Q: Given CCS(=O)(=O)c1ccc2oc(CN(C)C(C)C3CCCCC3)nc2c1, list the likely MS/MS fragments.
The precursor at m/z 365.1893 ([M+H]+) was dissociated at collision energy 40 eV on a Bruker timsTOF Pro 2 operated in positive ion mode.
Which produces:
154.1599 100 C10H20N+
111.1175 40 C8H15+
212.0382 40 C9H10NO3S+
69.0702 32 C5H9+
72.0811 18 C4H10N+
184.0069 11 C7H6NO3S+
255.0802 8
120.0449 7 C7H6NO+
165.9961 7 C7H4NO2S+
133.0529 3 C8H7NO+
CCS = 197.2
